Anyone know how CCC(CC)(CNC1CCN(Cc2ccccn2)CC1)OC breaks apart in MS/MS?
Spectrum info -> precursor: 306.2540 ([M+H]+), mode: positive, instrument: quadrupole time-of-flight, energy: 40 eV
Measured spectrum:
Strong: [92.0505 / 121.0768 / 147.0929 / 175.1238]
Medium: [120.0816 / 140.1440 / 144.0819]
